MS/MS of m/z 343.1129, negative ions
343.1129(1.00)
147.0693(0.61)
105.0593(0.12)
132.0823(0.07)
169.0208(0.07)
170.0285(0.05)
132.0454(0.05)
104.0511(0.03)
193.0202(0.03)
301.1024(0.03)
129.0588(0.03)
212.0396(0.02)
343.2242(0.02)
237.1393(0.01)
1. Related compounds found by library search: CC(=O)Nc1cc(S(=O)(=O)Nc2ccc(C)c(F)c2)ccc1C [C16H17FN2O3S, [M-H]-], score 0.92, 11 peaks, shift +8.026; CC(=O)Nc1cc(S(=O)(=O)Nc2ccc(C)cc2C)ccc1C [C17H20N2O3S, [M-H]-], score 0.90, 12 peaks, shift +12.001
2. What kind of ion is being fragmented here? [M-H]-
3. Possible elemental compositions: C12H19F3N2O6 (+1.9 ppm), C18H20N2O3S (+2.1 ppm), C9H21ClN6O6 (-2.7 ppm), C11H14F6N6 (+5.1 ppm), C10H19ClF2N6O3 (+7.7 ppm); 81 CHNOPSFCl formulas within 10 ppm
4. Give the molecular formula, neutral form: C18H20N2O3S
5. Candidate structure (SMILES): CC(=O)Nc1cc(S(=O)(=O)Nc2ccc3c(c2)CCC3)ccc1C
6. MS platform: Bruker timsTOF Pro 2
7. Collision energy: stepped 20/40/60 eV
8. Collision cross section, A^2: 183.1
